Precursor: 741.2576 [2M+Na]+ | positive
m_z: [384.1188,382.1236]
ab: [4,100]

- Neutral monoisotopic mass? 359.1337
- Which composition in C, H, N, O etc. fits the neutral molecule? C15H25N3O3S2
- Instrument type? Bruker timsTOF Pro 2
- CE: 20 eV
- Collision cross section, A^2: 251.1
